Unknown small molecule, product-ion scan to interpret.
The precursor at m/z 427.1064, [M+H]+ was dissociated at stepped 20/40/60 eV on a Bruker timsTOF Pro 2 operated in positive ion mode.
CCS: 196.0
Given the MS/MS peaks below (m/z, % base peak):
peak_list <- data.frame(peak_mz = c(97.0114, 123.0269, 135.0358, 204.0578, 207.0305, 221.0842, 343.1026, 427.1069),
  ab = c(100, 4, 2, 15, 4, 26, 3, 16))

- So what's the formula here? C21H19FN4OS2
- Give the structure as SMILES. Cc1nc(C(=O)N(CCc2cccs2)Cc2cccs2)nn1-c1ccc(F)cc1
